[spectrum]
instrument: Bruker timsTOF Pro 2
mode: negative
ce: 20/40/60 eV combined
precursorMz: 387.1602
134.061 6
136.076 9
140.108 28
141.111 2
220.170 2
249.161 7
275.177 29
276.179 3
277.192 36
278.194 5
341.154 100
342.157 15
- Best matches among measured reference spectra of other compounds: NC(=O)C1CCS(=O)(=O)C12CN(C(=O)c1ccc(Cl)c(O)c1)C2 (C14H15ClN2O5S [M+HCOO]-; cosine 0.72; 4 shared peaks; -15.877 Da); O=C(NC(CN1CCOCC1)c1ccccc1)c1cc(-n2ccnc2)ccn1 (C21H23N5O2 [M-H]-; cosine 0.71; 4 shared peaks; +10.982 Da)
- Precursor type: [M+HCOO]-
- Monoisotopic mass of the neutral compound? 342.1613
- Formula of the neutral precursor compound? C16H26N2O4S
- Formula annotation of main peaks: 341.154 C16H25N2O4S-; 277.192 C16H25N2O2-; 275.177 C16H23N2O2-
- Which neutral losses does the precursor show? CH2O2 (formic acid from the adduct) to 341.154
- Tentative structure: CNC(=O)C1CCS(=O)(=O)C12CN(C(=O)CC(C)(C)C1CC1)C2
- Name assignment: 2-(3-cyclopropyl-3-methylbutanoyl)-N-methyl-5,5-dioxo-5lambda6-thia-2-azaspiro[3.4]octane-8-carboxamide
